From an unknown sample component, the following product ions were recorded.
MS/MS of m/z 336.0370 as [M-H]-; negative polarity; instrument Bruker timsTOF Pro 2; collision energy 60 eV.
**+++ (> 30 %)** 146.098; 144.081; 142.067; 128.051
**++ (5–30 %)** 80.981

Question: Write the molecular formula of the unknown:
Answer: C15H15NO4S2
Question: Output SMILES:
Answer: CC1CCN(S(=O)(=O)c2cc(C(=O)O)cs2)c2ccccc21
